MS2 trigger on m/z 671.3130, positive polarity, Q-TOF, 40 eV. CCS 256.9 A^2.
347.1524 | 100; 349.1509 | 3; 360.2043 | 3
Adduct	[2M+Na]+
Formula	C15H24N4O2S
